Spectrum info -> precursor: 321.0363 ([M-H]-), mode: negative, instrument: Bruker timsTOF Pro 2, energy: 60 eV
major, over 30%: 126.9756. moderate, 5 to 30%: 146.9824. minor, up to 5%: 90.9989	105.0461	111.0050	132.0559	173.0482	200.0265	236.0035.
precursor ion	C14H8ClF2N4O-
formula	C14H9ClF2N4O
smiles	Cc1ccn2c(NC(=O)c3cc(F)c(Cl)cc3F)nnc2c1
